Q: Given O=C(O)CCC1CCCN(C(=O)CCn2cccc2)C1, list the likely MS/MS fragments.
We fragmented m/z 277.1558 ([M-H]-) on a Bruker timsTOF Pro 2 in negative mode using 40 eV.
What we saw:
66.036 (554), 134.061 (26), 156.102 (999), 164.109 (86), 166.123 (139), 210.114 (412)
